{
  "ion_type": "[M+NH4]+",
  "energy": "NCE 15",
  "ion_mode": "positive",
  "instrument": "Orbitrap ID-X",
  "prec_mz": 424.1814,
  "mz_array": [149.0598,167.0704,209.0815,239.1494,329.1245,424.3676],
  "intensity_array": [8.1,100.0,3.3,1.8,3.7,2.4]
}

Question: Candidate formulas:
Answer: C18H31Cl2F3S (0.0 ppm), C17H26O11 (+0.2 ppm), C15H22N10S2 (+1.3 ppm), C27H19FN2O (-1.4 ppm); 77 CHNOPSFCl formulas within 5 ppm
Question: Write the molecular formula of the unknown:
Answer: C17H26O11
Question: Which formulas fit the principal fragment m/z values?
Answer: 329.1245 C15H21O8+, 209.0815 C11H13O4+, 167.0704 C9H11O3+, 149.0598 C9H9O2+
Question: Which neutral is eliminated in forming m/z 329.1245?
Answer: C2H9NO3
Question: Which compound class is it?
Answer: Prenol lipids / Terpene glycosides
Question: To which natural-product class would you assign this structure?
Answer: Terpenoids > Monoterpenoids
Question: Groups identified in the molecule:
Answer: ester, alcohol, glycoside
Question: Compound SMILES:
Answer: CC(=O)OC1(C)CC(O)C2(O)C=COC(OC3OC(CO)C(O)C(O)C3O)C12
Question: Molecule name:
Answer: 8-O-Acetylharpagide
